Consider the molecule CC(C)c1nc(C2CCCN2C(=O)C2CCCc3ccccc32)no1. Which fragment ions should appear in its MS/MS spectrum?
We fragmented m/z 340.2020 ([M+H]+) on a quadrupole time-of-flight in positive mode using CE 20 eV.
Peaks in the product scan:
340.202	41
182.130	100
131.086	35
70.066	19
Collision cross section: 181.0
